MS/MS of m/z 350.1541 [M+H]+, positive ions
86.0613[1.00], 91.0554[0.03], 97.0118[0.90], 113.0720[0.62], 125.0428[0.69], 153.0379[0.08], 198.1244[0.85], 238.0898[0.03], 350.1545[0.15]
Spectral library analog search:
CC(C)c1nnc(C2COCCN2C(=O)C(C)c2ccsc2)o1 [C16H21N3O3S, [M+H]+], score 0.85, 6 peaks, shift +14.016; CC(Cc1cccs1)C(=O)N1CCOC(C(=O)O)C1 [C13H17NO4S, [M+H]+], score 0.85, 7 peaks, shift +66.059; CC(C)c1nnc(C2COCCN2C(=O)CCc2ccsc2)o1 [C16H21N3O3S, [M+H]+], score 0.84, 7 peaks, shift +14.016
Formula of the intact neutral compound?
C17H23N3O3S
MS2 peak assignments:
198.1244 C9H16N3O2+; 97.0118 C5H5S+; 86.0613 C4H8NO+
Which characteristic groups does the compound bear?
amide, morpholine, thiophene
Suggested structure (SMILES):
CC(Cc1cccs1)C(=O)N1CCOCC1c1nnc(C(C)C)o1
Which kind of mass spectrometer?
Bruker timsTOF Pro 2
Energy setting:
stepped 20/40/60 eV
Collision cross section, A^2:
176.8
